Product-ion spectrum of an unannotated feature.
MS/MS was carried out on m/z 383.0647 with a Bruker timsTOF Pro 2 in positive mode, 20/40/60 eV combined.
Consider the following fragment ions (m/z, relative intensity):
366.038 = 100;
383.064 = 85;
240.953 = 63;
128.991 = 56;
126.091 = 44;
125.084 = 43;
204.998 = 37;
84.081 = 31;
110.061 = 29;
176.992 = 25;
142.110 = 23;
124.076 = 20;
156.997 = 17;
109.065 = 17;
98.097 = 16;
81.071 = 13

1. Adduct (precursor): [M+H]+
2. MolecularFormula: C14H17ClF2N2O4S
3. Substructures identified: lactam; sulfonamide; benzene ring; aryl chloride
4. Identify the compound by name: 3-chloro-4-(difluoromethoxy)-N-(2,2-dimethyl-6-oxopiperidin-3-yl)benzene-1-sulfonamide
5. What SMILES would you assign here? CC1(C)NC(=O)CCC1NS(=O)(=O)c1ccc(OC(F)F)c(Cl)c1
